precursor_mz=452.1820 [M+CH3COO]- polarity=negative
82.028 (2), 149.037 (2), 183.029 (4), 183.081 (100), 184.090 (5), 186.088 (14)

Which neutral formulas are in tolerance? C22H23N3O4 (-1.8 ppm), C25H22F3N (-5.8 ppm), C18H29ClFNO5 (-9.4 ppm); 98 CHNOPSFCl formulas within 10 ppm
What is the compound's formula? C22H23N3O4
MS2 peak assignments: 186.088 C7H12N3O3-, 183.081 C13H11O-
Connectivity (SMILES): Cc1nnc(C2CC(O)CN2C(=O)COc2ccccc2Cc2ccccc2)o1
Which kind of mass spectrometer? Bruker timsTOF Pro 2
CE: 40 eV
CCS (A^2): 213.6
